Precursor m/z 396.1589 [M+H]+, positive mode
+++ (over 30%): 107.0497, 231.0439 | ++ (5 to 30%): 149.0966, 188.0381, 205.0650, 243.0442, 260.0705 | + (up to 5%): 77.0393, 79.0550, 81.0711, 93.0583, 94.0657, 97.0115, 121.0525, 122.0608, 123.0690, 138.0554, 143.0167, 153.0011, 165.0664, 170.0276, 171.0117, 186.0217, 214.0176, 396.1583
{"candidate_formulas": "C18H25N3O5S (+0.3 ppm), C10H24ClF2N7O5 (+5.2 ppm), C12H23FN7O5P (+8.6 ppm); 118 CHNOPSFCl formulas within 10 ppm", "formula": "C18H25N3O5S", "fragments": "188.0381 C7H10NO3S+; 149.0966 C10H13O+; 122.0608 C7H8NO+; 107.0497 C7H7O+; 77.0393 C6H5+", "diagnostic_ions": "107.0497 = hydroxybenzyl; 77.0393 = phenyl", "smiles": "CC(C)Oc1ccc(CNC(=O)N2CC3(C2)C(C(N)=O)CCS3(=O)=O)cc1", "instrument": "Bruker timsTOF Pro 2", "collision_energy": "stepped 20/40/60 eV", "ccs": "200.1"}
